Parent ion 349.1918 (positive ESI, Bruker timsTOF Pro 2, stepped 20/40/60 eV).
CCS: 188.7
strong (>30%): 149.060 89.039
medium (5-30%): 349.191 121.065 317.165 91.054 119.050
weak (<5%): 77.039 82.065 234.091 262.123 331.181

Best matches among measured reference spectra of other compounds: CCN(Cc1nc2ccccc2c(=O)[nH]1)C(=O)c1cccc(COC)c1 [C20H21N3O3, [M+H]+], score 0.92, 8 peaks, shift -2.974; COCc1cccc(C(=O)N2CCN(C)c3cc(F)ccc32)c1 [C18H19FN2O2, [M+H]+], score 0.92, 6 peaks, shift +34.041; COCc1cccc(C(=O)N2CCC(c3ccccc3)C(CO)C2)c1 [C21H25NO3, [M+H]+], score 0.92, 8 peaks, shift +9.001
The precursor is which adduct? [M+H]+
Formula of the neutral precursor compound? C22H24N2O2
Major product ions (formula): 317.165 C21H21N2O+; 149.060 C9H9O2+; 121.065 C8H9O+; 119.050 C8H7O+; 91.054 C7H7+; 89.039 C7H5+; 82.065 C5H8N+; 77.039 C6H5+
Predicted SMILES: C(OC)c1cccc(C(=O)N2CCC(c3cc4ccccc4[nH]3)CC2)c1
State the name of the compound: 2-{1-[3-(methoxymethyl)benzoyl]piperidin-4-yl}-1H-indole
